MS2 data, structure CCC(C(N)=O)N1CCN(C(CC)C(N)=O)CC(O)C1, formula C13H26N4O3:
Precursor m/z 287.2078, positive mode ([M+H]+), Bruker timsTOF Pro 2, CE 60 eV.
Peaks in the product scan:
| mz | Relative intensity |
| ----- | ----- |
| 70.0653 | 34 |
| 72.0445 | 37 |
| 72.0811 | 30 |
| 82.0654 | 45 |
| 84.0809 | 100 |
| 86.0969 | 32 |
| 98.0964 | 80 |
| 100.0763 | 53 |
| 111.0920 | 36 |
| 114.0548 | 26 |
| 126.0916 | 29 |
| 127.0877 | 28 |
CCS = 161.1
